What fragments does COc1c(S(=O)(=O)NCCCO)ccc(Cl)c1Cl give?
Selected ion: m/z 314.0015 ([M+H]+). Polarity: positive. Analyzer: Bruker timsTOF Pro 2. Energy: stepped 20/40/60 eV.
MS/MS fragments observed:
75.0231 -> I=29; 111.0001 -> I=80; 159.9486 -> I=35; 190.9669 -> I=60; 238.9339 -> I=100; 267.9601 -> I=37
